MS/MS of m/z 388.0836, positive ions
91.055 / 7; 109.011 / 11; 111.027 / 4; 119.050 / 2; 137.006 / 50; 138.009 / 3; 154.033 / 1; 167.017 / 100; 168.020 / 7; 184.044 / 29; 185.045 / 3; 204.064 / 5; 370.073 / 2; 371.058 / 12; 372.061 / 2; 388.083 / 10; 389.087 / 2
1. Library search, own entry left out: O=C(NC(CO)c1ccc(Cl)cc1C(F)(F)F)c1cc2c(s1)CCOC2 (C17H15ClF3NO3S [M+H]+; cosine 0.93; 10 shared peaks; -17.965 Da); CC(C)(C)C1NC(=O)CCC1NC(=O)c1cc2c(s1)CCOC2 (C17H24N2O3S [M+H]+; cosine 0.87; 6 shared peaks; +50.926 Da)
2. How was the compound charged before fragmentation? [M+H]+
3. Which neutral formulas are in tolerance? C10H16F2N5O7P (+2.0 ppm), C17H16F3NO4S (+2.9 ppm), C15H13N7O4S (+3.5 ppm), C17H11F2N5O4 (-4.1 ppm); 164 CHNOPSFCl formulas within 10 ppm
4. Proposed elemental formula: C17H16F3NO4S
5. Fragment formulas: 371.058 C17H14F3O4S+; 204.064 C9H9F3NO+
6. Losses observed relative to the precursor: H3N (ammonia) to 371.058
7. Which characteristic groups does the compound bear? amide, alcohol, benzene ring, thiophene, trifluoromethyl
8. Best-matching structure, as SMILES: O1CCc2sc(C(=O)NC(CO)c3ccccc3OC(F)(F)F)cc2C1
9. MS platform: Bruker timsTOF Pro 2
10. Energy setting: 20/40/60 eV combined
11. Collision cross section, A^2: 184.8
